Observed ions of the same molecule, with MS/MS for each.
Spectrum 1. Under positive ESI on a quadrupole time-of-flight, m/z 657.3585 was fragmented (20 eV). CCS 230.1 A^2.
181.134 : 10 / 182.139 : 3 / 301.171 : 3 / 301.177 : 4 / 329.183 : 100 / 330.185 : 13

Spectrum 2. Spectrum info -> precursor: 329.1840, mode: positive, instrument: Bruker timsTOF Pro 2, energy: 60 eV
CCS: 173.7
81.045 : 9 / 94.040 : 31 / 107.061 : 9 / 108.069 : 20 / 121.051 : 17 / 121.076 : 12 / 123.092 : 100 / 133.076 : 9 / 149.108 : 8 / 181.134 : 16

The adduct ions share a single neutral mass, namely 328.1756 from 657.3585 as [2M+H]+, 328.1767 from 329.1840 as [M+H]+.
{"formula": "C15H20N8O", "fragments": "from the [M+H]+ precursor, 181.134 C10H17N2O+, 123.092 C7H11N2+, 121.076 C7H9N2+, 108.069 C6H8N2+, 107.061 C6H7N2+", "smiles": "COCCn1ccnc1C1N(c2nccn3nnnc23)CC1(C)C"}
